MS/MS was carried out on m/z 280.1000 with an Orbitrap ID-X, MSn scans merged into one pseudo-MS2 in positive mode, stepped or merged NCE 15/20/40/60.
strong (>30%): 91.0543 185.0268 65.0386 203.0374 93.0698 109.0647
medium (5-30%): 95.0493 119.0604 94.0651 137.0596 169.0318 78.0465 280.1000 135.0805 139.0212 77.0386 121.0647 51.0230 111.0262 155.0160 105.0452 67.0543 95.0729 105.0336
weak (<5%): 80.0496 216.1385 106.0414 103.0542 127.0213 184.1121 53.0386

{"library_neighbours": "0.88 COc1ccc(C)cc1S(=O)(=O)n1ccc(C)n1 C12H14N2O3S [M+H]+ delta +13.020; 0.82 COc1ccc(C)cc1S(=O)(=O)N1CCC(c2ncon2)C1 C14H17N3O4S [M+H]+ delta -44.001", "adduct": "[M+H-H2O]+", "neutral_mass": "297.1035", "candidate_formulas": "C14H19NO4S (-0.6 ppm), C7H14ClF2N9 (+1.4 ppm), C15H12FN5O (+2.4 ppm), C11H20FNO5S (-4.5 ppm); 15 CHNOPSFCl formulas within 5 ppm", "formula": "C14H19NO4S", "fragments": "185.0268 C8H9O3S+; 169.0318 C8H9O2S+; 109.0647 C7H9O+; 95.0493 C6H7O+; 94.0651 C6H8N+; 93.0698 C7H9+; 91.0543 C7H7+; 65.0386 C5H5+", "smiles": "COc1ccc(C)cc1S(=O)(=O)N1CC(O)(C2CC2)C1", "name": "3-cyclopropyl-1-(2-methoxy-5-methylbenzenesulfonyl)azetidin-3-ol"}
